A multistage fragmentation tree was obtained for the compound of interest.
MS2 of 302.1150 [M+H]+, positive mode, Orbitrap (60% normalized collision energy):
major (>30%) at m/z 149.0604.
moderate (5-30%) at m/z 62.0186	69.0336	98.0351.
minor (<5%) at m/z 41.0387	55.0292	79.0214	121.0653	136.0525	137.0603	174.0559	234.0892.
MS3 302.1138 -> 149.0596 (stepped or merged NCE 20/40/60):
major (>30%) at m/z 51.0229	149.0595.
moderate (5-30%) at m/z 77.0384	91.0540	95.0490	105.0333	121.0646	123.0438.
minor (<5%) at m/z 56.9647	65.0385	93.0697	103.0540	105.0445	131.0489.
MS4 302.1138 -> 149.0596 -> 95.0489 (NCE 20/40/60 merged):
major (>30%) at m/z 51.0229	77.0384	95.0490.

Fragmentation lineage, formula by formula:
C15H16N3O4+ -(C6H7N3O2)-> C9H9O2+ -(C3H2O)-> C6H7O+
So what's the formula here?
C15H15N3O4
Suggested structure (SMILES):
O=C(Nc1nnc(Cc2ccc3c(c2)OCCO3)o1)C1CC1
